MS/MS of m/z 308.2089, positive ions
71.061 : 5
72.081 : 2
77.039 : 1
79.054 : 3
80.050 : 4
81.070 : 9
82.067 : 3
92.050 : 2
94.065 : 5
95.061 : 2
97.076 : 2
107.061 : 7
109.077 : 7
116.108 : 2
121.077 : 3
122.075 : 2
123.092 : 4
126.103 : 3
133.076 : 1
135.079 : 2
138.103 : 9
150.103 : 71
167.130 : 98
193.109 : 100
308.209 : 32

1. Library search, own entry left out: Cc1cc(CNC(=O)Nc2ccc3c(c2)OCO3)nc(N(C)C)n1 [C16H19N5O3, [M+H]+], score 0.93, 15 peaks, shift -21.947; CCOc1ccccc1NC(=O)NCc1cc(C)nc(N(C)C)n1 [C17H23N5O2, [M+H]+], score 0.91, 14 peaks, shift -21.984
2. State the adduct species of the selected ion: [M+H]+
3. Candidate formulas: C15H25N5O2 (+2.6 ppm), C13H30N3O3P (-2.8 ppm), C14H30ClN3O2 (-3.4 ppm), C14H29NO6 (+7.0 ppm), C12H29N5O2S (-8.4 ppm); 9 CHNOPSFCl formulas within 10 ppm
4. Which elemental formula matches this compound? C15H25N5O2
5. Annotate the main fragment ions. 193.109 C9H13N4O+, 167.130 C8H15N4+, 150.103 C8H12N3+, 138.103 C7H12N3+, 109.077 C6H9N2+, 107.061 C6H7N2+, 94.065 C6H8N+, 81.070 C6H9+
6. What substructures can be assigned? alcohol, urea, pyrimidine
7. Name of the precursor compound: 1-{[2-(dimethylamino)-6-methylpyrimidin-4-yl]methyl}-3-[1-(hydroxymethyl)cyclopentyl]urea
8. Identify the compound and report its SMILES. Cc1cc(CNC(=O)NC2(CO)CCCC2)nc(N(C)C)n1
9. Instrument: Bruker timsTOF Pro 2
10. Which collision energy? stepped 20/40/60 eV
11. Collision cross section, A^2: 176.6
